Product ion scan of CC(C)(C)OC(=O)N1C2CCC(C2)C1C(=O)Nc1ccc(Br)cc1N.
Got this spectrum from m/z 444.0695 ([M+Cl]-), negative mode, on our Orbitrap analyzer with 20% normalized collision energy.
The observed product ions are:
1) [334.0186, 100] C14H13BrN3O2-
2) [408.0921, 29] C18H23BrN3O3-
3) [290.0278, 14]
4) [444.0679, 8]
